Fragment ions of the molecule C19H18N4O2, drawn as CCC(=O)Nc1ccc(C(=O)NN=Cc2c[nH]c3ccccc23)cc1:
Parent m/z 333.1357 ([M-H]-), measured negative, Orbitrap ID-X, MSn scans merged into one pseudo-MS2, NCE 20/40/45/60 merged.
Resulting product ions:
{"mz": [41.9981, 64.0066, 65.0144, 92.0505, 116.0505, 141.0455, 143.0613, 148.0766, 333.1357],
 "intensity": [6, 3, 16, 4, 11, 100, 20, 5, 33]}
